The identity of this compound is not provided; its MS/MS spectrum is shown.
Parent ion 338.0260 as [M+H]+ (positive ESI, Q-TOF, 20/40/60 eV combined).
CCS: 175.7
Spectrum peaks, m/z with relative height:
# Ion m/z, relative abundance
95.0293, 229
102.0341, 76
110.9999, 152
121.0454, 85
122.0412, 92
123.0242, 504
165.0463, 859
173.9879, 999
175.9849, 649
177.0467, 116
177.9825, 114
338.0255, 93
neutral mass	337.0185
precursor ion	C15H11Cl2FN3O+
fragments	110.9999 C6H4Cl+; 102.0341 C7H4N+; 95.0293 C6H4F+
formula	C15H10Cl2FN3O
rdbe	11
groups	aniline nitrogen; benzene ring; aryl fluoride; aryl chloride
smiles	Fc1ccc(-c2nnc(CNc3cc(Cl)ccc3Cl)o2)cc1
